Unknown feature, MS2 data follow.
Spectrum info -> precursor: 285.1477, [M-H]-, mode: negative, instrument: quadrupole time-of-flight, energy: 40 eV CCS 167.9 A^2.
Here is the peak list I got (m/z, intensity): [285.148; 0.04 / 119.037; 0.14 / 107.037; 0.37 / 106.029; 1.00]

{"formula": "C14H18N6O", "name": "5-({[(2S,3R)-2-(1-ethyl-1H-pyrazol-4-yl)oxolan-3-yl]methyl}amino)-1H-pyrazole-4-carbonitrile", "smiles": "CCn1cc(C2OCCC2CNc2[nH]ncc2C#N)cn1"}
